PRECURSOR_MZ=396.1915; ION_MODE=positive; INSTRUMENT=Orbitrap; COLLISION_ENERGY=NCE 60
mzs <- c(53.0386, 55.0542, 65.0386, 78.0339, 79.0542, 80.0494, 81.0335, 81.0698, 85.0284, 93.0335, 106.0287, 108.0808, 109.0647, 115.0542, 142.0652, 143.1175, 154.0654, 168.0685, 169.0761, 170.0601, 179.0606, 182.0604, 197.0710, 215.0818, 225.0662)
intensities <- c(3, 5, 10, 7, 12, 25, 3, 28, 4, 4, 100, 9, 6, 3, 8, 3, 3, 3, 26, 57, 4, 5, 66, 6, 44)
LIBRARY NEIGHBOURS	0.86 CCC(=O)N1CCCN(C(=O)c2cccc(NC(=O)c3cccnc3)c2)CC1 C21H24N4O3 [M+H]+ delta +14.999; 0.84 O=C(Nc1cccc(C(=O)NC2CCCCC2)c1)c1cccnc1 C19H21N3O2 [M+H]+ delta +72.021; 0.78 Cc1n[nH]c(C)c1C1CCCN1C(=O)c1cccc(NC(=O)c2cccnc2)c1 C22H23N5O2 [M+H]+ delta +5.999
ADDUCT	[M+H]+
NEUTRAL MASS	395.1845
FORMULA	C22H25N3O4
SMILES	CCOC1CC(NC(=O)c2cccc(NC(=O)c3cccnc3)c2)C12CCCO2
